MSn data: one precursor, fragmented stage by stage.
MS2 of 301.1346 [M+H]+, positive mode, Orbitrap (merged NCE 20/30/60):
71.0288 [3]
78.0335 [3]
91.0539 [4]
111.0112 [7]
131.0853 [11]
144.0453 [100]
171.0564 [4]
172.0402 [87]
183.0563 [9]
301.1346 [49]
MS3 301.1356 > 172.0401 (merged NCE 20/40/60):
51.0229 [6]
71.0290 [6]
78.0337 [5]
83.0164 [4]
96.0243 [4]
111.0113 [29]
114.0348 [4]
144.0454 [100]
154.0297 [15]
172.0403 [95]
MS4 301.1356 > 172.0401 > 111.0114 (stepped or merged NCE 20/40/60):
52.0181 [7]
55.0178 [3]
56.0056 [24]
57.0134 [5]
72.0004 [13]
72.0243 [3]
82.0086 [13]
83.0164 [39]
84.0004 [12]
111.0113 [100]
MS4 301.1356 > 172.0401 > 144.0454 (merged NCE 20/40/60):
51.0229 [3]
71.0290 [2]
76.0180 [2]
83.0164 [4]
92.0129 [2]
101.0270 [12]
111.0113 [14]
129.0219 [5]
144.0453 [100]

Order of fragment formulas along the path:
C17H18FN2O2+ -(C7H12FN)-> C10H6NO2+ -(CO)-> C9H6NO+
1. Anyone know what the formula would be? C17H17FN2O2
2. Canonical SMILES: COc1cnc(C(=O)N2CCC(c3ccccc3)C2)c(F)c1
